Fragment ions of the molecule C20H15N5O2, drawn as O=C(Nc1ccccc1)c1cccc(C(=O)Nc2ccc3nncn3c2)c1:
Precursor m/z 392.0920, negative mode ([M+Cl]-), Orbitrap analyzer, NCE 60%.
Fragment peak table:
{"Mz": [356.116, 237.079, 235.063, 196.077, 195.057, 194.073, 159.031, 133.052, 132.044, 132.020, 116.025, 108.020, 92.051, 91.030, 77.014, 41.998], "y": [0.061, 0.145, 0.044, 0.144, 0.052, 0.061, 1.000, 0.276, 0.129, 0.042, 0.084, 0.053, 0.040, 0.086, 0.043, 0.122]}
